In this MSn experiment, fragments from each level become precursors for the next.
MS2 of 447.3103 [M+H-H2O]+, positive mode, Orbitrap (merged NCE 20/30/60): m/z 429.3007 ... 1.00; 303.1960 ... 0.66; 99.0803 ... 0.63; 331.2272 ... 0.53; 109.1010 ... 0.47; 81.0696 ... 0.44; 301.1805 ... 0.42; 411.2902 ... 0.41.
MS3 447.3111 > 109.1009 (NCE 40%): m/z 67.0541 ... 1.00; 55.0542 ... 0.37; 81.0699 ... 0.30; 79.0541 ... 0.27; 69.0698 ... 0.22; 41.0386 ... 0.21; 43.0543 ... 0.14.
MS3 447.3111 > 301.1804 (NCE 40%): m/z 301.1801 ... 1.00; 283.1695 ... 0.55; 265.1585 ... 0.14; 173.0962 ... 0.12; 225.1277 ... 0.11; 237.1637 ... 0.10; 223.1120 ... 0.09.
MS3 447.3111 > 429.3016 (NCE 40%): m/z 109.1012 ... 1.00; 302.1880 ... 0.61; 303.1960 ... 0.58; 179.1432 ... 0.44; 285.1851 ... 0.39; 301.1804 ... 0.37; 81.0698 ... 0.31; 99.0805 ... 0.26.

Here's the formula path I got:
C27H43O5+ -(C19H30O5)-> C8H13+
C27H43O5+ -(C8H18O2)-> C19H25O3+
C27H43O5+ -(H2O)-> C27H41O4+
1. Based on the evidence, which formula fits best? C27H44O6
2. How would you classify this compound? Lipids and lipid-like molecules > Steroids and steroid derivatives > Bile acids, alcohols and derivatives
3. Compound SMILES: CC(C(O)CCC(C)(C)O)C1CCC2(O)C3=CC(=O)C4CC(O)C(O)CC4(C)C3CCC12C
4. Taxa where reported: Polypodium vulgare, Polypodium virginianum, Rhaponticum carthamoides and 9 more
